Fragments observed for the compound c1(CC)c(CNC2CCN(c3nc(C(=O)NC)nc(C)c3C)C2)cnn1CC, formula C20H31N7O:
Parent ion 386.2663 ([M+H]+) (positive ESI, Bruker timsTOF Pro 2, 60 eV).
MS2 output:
109.0770 100
137.1082 85
81.0453 7
82.0657 3
83.0607 2
Collision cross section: 197.9
